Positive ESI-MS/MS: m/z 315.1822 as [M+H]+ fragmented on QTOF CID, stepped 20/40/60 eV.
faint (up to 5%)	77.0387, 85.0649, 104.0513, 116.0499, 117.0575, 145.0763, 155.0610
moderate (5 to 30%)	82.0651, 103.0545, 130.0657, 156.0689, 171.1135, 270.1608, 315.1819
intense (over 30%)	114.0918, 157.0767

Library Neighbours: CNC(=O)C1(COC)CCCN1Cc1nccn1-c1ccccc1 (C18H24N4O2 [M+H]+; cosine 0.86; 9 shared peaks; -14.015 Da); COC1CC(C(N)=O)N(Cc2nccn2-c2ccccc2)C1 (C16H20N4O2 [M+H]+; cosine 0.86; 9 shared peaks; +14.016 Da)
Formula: C17H22N4O2
Diagnostic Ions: 77.0387 = phenyl
Smiles: COCC1(C(N)=O)CCCN1Cc1nccn1-c1ccccc1
